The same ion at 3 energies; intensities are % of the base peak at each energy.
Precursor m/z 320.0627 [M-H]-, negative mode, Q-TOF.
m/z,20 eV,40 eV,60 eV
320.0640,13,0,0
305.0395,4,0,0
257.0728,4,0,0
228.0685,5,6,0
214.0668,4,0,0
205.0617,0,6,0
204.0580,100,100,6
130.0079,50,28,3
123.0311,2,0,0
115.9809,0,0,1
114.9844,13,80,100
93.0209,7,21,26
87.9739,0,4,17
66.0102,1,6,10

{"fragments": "130.0079 C3H4N3OS-; 66.0102 C2N3-", "formula": "C13H12FN5O2S", "name": "3-(3-fluoro-4-methylphenyl)-5-[(3-methanesulfinyl-4H-1,2,4-triazol-4-yl)methyl]-1,2,4-oxadiazole", "smiles": "Cc1ccc(-c2noc(Cn3cnnc3S(C)=O)n2)cc1F"}
